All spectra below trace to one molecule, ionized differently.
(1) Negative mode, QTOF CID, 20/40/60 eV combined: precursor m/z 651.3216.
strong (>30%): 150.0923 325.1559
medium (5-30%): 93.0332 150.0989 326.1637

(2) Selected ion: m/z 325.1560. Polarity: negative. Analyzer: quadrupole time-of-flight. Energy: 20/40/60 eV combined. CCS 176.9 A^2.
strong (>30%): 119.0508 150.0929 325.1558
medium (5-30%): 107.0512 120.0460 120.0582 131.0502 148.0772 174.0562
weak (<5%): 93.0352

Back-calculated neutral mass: 326.1644 from 651.3216 as [2M-H]-; 326.1633 from 325.1560 as [M-H]-.
Q: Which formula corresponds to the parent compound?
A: C19H22N2O3
Q: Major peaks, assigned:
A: from the [M-H]- precursor, 174.0562 C10H8NO2-, 150.0929 C9H12NO-, 120.0582 C8H8O-, 119.0508 C8H7O-, 107.0512 C7H7O-
Q: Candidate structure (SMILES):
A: Cc1ccc2c(c1)C(NC(=O)N(C)C(C)c1cccc(O)c1)CO2
